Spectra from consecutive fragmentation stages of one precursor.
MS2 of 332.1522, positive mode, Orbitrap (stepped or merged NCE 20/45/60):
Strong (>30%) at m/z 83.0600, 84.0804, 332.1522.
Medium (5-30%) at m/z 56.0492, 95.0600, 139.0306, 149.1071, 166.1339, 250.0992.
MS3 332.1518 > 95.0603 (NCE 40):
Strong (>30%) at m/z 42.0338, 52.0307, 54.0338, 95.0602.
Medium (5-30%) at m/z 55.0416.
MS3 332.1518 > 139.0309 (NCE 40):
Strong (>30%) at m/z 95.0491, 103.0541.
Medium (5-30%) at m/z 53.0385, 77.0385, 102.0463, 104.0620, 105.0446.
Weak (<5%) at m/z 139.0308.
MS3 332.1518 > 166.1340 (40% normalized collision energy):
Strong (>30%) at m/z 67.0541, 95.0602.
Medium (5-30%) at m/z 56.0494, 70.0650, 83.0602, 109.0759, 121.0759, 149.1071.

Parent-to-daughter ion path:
C18H23ClN3O+ -(C13H16ClNO)-> C5H7N2+
C18H23ClN3O+ -(C10H15N3O)-> C8H8Cl+
C18H23ClN3O+ -(C9H7ClO)-> C9H16N3+
Adduct	[M+H]+
Formula	C18H22ClN3O
Smiles	C1CCC(c2ccnn2C)N(C(=O)CCc2cccc(Cl)c2)C1
